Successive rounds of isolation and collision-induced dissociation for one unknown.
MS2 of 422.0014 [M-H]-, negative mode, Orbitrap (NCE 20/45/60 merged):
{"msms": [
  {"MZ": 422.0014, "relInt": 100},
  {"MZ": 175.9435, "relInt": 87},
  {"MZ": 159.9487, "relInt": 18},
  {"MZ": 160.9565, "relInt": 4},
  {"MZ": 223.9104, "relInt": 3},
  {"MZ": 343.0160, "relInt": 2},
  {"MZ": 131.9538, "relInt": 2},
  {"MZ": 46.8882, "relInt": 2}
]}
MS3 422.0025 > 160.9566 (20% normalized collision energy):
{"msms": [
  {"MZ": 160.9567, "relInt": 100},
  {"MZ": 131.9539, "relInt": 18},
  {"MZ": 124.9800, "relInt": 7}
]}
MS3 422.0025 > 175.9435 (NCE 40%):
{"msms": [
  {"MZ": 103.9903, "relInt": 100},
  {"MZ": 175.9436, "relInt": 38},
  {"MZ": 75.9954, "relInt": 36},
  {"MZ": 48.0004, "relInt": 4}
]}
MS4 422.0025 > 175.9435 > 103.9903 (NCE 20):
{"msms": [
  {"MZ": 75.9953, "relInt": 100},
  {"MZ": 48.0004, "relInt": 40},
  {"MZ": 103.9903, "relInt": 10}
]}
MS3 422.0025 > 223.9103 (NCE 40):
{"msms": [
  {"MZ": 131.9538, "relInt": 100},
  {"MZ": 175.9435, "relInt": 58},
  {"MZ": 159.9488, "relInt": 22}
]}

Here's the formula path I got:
C19H14Cl2NO4S- -(C13H11NO3S)-> C6H3Cl2O-
C19H14Cl2NO4S- -(C13H12NO)-> C6H2Cl2O3S-
- Best-fit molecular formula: C19H15Cl2NO4S
- Likely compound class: Benzene and substituted derivatives / Biphenyls and derivatives
- Connectivity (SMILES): c1cc(OC)c(NS(=O)(=O)c2cc(Cl)cc(Cl)c2O)cc1-c1ccccc1
